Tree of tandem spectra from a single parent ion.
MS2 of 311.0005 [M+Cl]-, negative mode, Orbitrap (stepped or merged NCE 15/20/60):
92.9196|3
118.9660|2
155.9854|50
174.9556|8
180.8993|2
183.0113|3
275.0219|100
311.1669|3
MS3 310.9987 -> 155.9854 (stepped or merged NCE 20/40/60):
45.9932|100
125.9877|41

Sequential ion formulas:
C13H9Cl2N2O3- -(C7H6ClNO)-> C6H3ClNO2-
Question: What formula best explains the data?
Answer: C13H9ClN2O3
Question: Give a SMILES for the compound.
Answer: O=C(Nc1ccccc1)c1cc([N+](=O)[O-])ccc1Cl
